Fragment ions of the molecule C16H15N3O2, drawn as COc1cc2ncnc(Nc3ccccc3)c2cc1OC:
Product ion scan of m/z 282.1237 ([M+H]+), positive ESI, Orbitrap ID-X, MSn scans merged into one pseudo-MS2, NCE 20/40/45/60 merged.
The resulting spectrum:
[77.0385,7]
[94.0651,8]
[95.0491,19]
[104.0494,3]
[105.0447,3]
[145.0396,4]
[173.0347,3]
[179.0605,4]
[207.0793,6]
[208.0871,16]
[219.0792,4]
[220.0871,6]
[221.0951,3]
[236.0821,13]
[237.0899,4]
[238.0977,36]
[248.0820,10]
[266.0926,87]
[267.1004,7]
[282.1241,100]
